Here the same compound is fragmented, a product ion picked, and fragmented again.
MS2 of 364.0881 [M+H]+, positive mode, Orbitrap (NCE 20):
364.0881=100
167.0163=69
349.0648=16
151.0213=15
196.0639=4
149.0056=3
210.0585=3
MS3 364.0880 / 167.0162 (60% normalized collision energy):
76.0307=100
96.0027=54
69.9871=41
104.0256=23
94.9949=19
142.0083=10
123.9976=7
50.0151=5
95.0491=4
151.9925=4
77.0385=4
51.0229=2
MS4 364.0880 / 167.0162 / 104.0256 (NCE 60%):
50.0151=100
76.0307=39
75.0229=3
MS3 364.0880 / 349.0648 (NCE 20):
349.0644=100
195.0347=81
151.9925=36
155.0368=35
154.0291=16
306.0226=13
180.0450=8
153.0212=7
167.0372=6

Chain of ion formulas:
C17H19ClN3O2S+, minus C9H12ClN3 gives C8H7O2S+, minus CH3OS gives C7H4O+
C17H19ClN3O2S+, minus CH3 gives C16H16ClN3O2S+
1. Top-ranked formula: C17H18ClN3O2S
2. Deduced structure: C[S+]([O-])c1cccc(C(=O)N2CCN(c3ccc(Cl)cn3)CC2)c1
